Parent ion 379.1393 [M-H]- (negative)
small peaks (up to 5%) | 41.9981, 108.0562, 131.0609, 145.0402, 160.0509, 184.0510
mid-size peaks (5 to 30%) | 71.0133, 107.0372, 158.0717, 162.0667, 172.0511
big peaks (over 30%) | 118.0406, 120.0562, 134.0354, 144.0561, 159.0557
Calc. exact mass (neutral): 380.1485
Possible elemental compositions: C19H23F2N2O2P (+0.1 ppm), C23H22ClFN2 (+2.7 ppm), C18H28ClF2O2P (-4.7 ppm), C20H20N4O4 (-4.9 ppm); 54 CHNOPSFCl formulas within 5 ppm
Formula: C20H20N4O4
Determine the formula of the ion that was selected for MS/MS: C20H19N4O4-
For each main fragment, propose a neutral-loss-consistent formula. 159.0557 C9H7N2O-; 134.0354 C6H4N3O-; 118.0406 C6H4N3-
Class-specific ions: 41.9981 = cyanate
Structure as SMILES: C1C(=O)N(c2ccccc2OC)CC1C(=O)N1CCC(=O)Nc2ccncc21
MS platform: Orbitrap ID-X
CE: 60% (normalized)
